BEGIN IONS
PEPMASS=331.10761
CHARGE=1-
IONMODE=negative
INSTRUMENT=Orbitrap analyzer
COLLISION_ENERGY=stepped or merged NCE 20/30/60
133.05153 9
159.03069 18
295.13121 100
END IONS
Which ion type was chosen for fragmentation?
[M+Cl]-
Which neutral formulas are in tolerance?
C15H16N6O (-1.2 ppm), C7H18ClFN10 (-2.2 ppm), C13H25ClO5 (-2.8 ppm), C10H16F4N6 (+3.2 ppm), C12H22F2N2O2S (+4.1 ppm); 15 CHNOPSFCl formulas within 5 ppm
Elemental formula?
C15H16N6O
Product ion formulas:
295.13121 C15H15N6O-, 159.03069 C7H3N4O-, 133.05153 C6H5N4-
Observed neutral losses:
ClH (hydrogen chloride) to 295.13121
Groups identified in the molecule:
amide; pyridine; pyrazole
Molecular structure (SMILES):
Cn1nc2c(c1C(=O)Nc1ccc3ncnn3c1)CCCC2
